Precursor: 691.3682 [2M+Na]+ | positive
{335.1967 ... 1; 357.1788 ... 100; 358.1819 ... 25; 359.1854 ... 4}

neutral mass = 334.1893
formula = C18H26N2O4
fragments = 357.1788 C18H26N2NaO4+
instrument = Bruker timsTOF Pro 2
collision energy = 20 eV
ccs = 256.7
